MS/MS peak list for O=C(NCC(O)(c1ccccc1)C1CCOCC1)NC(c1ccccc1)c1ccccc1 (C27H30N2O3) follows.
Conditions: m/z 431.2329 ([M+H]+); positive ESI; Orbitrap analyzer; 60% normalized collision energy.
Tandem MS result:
m/z 83.049 | 0.05 / 91.054 | 0.06 / 143.085 | 0.04 / 152.062 | 0.10 / 165.070 | 0.10 / 166.077 | 0.04 / 167.085 | 1.00 / 204.138 | 0.04.
